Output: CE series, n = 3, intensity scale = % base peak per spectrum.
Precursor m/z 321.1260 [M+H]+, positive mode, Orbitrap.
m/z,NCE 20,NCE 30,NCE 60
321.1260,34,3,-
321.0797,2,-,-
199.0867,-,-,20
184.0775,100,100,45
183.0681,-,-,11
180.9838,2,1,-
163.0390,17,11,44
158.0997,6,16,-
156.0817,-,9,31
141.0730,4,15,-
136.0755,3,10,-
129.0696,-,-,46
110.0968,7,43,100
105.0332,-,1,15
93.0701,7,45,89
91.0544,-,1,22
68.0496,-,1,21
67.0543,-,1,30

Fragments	199.0867 C12H11N2O+, 183.0681 C12H9NO+, 158.0997 C8H16NS+, 141.0730 C8H13S+, 110.0968 C7H12N+, 105.0332 C7H5O+, 93.0701 C7H9+, 91.0544 C7H7+
Formula	C16H20N2O3S
Smiles	O1COc2ccc(NC(=O)N3C4CCC3CC(SC)C4)cc21
